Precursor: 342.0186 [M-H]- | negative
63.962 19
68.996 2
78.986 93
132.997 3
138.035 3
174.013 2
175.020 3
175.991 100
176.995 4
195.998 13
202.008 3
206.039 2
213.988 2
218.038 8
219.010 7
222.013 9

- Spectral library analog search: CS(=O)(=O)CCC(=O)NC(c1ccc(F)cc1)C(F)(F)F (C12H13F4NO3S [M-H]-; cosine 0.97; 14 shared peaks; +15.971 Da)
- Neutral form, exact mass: 343.0257
- Predicted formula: C12H13ClF3NO3S
- Annotated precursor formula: C12H12ClF3NO3S-
- Formula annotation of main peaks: 132.997 C4H5O3S-; 78.986 CH3O2S-; 63.962 O2S-
- Canonical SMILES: CS(=O)(=O)CCC(=O)NC(c1ccc(Cl)cc1)C(F)(F)F
- Which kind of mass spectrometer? Bruker timsTOF Pro 2
- Which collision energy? 40 eV
- Collision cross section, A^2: 168.5
